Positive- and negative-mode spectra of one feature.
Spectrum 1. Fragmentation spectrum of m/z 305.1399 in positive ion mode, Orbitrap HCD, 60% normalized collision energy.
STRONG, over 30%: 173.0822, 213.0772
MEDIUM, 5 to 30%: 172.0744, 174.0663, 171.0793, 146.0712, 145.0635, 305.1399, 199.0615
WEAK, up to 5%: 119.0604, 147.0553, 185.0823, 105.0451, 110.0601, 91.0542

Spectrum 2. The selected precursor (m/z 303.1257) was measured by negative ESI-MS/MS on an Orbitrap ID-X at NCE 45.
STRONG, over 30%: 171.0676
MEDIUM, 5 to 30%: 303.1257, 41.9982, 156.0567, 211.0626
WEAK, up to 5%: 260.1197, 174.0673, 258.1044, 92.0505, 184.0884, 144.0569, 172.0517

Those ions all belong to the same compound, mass 304.1326 from 305.1399 as [M+H]+; 304.1330 from 303.1257 as [M-H]-.
Q: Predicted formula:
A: C18H16N4O
Q: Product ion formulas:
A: from the [M-H]- precursor, 211.0626 C11H7N4O-, 171.0676 C9H7N4-, 156.0567 C9H6N3-, 41.9982 CNO-
Q: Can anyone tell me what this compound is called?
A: 3-PHENYL-N-[2-(PYRIDIN-3-YL)PYRIMIDIN-5-YL]PROPANAMIDE
Q: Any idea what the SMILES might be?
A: O=C(CCc1ccccc1)Nc1cnc(-c2cccnc2)nc1
